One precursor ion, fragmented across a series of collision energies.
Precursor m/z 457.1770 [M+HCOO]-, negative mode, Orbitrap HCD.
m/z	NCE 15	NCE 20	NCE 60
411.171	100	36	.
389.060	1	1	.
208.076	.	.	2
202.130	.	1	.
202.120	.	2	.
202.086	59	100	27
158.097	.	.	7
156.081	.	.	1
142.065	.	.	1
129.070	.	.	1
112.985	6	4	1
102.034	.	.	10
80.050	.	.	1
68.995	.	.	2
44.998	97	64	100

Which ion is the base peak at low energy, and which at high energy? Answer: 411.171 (C26H23N2O3-) and 44.998 (CHO2-), respectively.
Fragments	411.171 C26H23N2O3-, 102.034 C7H4N-, 44.998 CHO2-
Formula	C26H24N2O3
Smiles	O=C1OC2(CCN(C(=O)NC(c3ccccc3)c3ccccc3)CC2)c2ccccc21
